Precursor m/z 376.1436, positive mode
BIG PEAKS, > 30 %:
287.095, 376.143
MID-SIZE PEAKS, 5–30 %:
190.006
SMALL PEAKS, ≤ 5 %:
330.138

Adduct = [M+H]+
Neutral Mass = 375.1350
Formula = C19H22ClN3O3
Fragments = 287.095 C16H16ClN2O+, 190.006 C10H5ClNO+
Rdbe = 10
Smiles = OC(=O)CN(C)C1CCCN(C(=O)c2ccc(Cl)c3cccnc23)CC1
Name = 2-{[1-(5-chloroquinoline-8-carbonyl)azepan-4-yl](methyl)amino}acetic acid
Instrument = Bruker timsTOF Pro 2
Collision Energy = 20 eV
Ccs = 181.5
